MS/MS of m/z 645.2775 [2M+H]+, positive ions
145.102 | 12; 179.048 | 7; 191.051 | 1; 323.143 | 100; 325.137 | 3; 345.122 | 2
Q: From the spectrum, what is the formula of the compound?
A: C16H22N2O3S
Q: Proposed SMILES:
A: Cc1cccc(C2CCCN2C(=O)CN2CCCS2(=O)=O)c1
Q: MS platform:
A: Bruker timsTOF Pro 2
Q: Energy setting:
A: 40 eV
Q: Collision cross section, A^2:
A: 241.2
